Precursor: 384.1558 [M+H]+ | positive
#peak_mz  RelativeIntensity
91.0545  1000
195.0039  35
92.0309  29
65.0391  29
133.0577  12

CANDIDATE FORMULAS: C18H23F2N3O2S (+1.6 ppm), C23H26ClNS (+2.8 ppm), C16H22F5N3S (+8.0 ppm); 101 CHNOPSFCl formulas within 10 ppm
FORMULA: C18H23F2N3O2S
SMILES: O=S(=O)(c1cnn(CC(F)F)c1)N(Cc1ccccc1)C1CCCCC1
INSTRUMENT: Bruker timsTOF Pro 2
COLLISION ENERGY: 60 eV
CCS: 190.9
